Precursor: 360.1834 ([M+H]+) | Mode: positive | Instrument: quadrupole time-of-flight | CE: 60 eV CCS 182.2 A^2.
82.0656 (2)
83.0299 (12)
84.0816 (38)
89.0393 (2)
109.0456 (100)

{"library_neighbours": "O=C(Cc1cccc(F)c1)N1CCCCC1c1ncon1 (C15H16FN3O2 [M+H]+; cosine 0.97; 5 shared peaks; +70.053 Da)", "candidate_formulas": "C18H22FN5O2 (+1.0 ppm), C14H27F2NO7 (+1.6 ppm), C15H23F2N5O3 (-2.2 ppm), C12H27ClFN5O4 (+7.1 ppm); 51 CHNOPSFCl formulas within 10 ppm", "formula": "C18H22FN5O2", "groups": "amide; benzene ring; pyrrolidine; aryl fluoride", "smiles": "CC(=O)N1CCC(C)(C(=O)Nc2nnn(Cc3ccccc3F)c2C)C1"}
